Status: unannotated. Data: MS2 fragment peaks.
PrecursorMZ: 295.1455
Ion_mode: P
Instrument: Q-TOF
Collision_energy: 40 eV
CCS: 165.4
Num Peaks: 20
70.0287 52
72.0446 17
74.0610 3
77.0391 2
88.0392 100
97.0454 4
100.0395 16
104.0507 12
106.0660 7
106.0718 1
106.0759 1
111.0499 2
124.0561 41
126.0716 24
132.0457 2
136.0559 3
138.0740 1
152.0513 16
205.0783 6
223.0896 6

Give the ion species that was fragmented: [M+H]+. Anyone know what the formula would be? C15H19FN2O3. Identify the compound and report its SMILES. Cc1cccc(NC(=O)C(=O)N2CCOCCC2C)c1F.
